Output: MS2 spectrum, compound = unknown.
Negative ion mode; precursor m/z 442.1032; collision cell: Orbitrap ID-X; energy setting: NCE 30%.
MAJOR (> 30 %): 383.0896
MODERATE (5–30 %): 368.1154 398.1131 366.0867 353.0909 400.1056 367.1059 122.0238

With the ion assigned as [M-H]-, the free molecule has mass 442.1032 + 1.0073 = 443.1105.
5 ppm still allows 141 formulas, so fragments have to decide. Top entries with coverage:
C18H18N7O5P -0.5 ppm, 100%
C19H18ClN7O4 -0.9 ppm, 100%
C24H17N3O6 -2.8 ppm, 100%
Tie-break: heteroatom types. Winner C24H17N3O6 (-2.8 ppm, RDBE 18); runner-up C18H18N7O5P needs more element kinds.
MS2 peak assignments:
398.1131 C23H16N3O4-, loss of carbon dioxide (CO2)
368.1154 C23H16N2O3-, loss of CNO3
367.1059 C23H15N2O3-, loss of CHNO3
366.0867 C22H12N3O3-, loss of C2H4O3
353.0909 C22H13N2O3-, loss of C2H3NO3
The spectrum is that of QNZ46, C24H17N3O6, SMILES COc1ccc2nc(C=Cc3cccc([N+](=O)[O-])c3)n(-c3ccc(C(=O)O)cc3)c(=O)c2c1.
